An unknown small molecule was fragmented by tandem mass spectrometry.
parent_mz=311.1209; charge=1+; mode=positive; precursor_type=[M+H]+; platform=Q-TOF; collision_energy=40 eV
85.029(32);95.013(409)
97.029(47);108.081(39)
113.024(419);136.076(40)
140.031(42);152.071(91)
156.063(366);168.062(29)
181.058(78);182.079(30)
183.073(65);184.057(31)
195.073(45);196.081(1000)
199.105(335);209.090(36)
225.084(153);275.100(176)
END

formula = C15H16F2N2O3
smiles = O=C(O)C1(C(=O)N2CCN(c3cc(F)ccc3F)CC2)CC1
name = 1-[4-(2,5-difluorophenyl)piperazine-1-carbonyl]cyclopropane-1-carboxylic acid
